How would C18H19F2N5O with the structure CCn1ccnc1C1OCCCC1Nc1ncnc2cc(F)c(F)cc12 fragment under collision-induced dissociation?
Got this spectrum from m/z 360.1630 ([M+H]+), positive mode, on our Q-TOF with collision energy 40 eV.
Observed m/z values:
strong (>30%): 151.087 179.119
medium (5-30%): 110.084 123.056 182.053
weak (<5%): 82.053 109.077 137.072
CCS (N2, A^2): 182.3
